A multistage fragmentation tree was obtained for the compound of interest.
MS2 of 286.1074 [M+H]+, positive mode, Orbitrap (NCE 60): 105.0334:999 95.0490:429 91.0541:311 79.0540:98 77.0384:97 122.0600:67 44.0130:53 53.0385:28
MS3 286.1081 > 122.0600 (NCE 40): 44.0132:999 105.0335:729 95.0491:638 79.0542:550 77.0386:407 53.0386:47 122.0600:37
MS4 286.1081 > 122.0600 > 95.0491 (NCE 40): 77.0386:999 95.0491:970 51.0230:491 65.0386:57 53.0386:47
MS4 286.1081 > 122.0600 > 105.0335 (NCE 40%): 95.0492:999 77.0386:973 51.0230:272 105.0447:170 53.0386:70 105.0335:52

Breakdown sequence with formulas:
C16H16NO4+ -(C9H8O3)-> C7H8NO+ -(CHN)-> C6H7O+
C16H16NO4+ -(C9H8O3)-> C7H8NO+ -(H3N)-> C7H5O+
Q: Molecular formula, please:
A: C16H15NO4
Q: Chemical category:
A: Benzoic acids and derivatives
Q: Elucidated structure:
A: O=C(NC(c1ccccc1)C(O)C(=O)O)c1ccccc1
